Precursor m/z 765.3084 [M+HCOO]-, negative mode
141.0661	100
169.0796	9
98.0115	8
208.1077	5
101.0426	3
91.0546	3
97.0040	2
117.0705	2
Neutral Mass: 720.3128
Formula: C37H48N6O5S2
Fragments: 169.0796 C8H13N2S-; 141.0661 C6H9N2O2-
Groups: amide; alcohol; urea; carbamate; benzene ring; thiazole
Name: ritonavir
Smiles: CC(C)c1nc(CN(C)C(=O)NC(C(=O)NC(Cc2ccccc2)CC(O)C(Cc2ccccc2)NC(=O)OCc2cncs2)C(C)C)cs1
Instrument: Orbitrap ID-X
Collision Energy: NCE 60
